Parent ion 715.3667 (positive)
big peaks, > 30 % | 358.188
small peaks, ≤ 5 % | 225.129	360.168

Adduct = [2M+H]+
Formula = C18H23N5O3
Precursor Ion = C36H47N10O6+
Instrument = Bruker timsTOF Pro 2
Collision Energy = 20 eV
Ccs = 260.6
